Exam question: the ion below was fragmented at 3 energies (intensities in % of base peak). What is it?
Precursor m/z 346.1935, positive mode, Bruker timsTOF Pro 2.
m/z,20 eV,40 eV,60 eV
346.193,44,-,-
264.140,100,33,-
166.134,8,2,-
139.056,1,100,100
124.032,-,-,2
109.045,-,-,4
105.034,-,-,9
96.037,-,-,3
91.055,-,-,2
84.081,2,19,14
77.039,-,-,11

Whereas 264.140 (C15H19FNO2+) is the most intense fragment under gentle conditions, 139.056 (C8H8FO+) prevails under harsh ones.
Adduct: [M+H]+
Formula: C19H24FN3O2
Smiles: COc1ccc(CCC(=O)N2CCCC2Cn2cc(C)cn2)cc1F
